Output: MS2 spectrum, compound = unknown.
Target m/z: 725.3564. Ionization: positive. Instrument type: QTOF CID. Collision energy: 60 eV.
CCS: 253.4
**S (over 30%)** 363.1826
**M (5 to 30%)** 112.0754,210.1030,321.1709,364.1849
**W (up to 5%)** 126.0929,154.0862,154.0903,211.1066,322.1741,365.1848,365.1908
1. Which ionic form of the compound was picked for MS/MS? [2M+H]+
2. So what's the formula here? C21H22N4O2
3. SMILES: CC(=O)N1CCCC(C(=O)Nc2cccc(-c3nc4ccccc4[nH]3)c2)C1
4. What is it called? 1-acetyl-N-[3-(1H-1,3-benzodiazol-2-yl)phenyl]piperidine-3-carboxamide
